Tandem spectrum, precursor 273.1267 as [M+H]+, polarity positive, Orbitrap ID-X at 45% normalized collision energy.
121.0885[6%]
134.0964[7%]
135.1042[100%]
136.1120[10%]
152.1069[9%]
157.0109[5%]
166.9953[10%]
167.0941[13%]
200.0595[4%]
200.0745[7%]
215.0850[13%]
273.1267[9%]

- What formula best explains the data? C12H20N2O3S
- What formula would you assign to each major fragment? 215.0850 C9H15N2O2S+; 136.1120 C9H14N+; 135.1042 C9H13N+
- Substructures: alcohol; sulfonamide; pyridine
- Suggested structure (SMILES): CC(O)CNS(=O)(=O)c1ccc(C(C)(C)C)nc1
